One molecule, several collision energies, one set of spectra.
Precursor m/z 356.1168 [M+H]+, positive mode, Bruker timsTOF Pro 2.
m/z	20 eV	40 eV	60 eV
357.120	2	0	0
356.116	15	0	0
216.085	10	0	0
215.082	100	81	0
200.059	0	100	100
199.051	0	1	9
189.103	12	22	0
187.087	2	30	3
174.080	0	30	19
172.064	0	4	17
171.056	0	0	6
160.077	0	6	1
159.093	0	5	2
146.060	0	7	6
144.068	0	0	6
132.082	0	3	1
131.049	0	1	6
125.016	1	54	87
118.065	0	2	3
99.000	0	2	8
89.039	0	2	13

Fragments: 215.082 C12H11N2O2+, 187.087 C11H11N2O+, 125.016 C7H6Cl+, 89.039 C7H5+
Formula: C19H18ClN3O2
Smiles: COc1ccccc1-c1nn(C)cc1C(=O)NCc1ccc(Cl)cc1
